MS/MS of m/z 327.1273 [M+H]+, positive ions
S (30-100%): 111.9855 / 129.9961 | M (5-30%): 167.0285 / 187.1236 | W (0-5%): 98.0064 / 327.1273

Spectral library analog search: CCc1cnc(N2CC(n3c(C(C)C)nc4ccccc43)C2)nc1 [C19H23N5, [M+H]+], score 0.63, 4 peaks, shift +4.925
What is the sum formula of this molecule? C17H18N4OS
Write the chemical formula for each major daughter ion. 187.1236 C12H15N2+, 167.0285 C7H7N2OS+, 111.9855 C4H2NOS+
Which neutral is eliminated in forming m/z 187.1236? C5H4N2OS
Substructures: amide; benzene ring; imidazole; thiazole
Identify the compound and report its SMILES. c1(C(C)C)nc2ccccc2n1C1CN(C(=O)c2cscn2)C1
Instrument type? Orbitrap ID-X
CE: NCE 45%
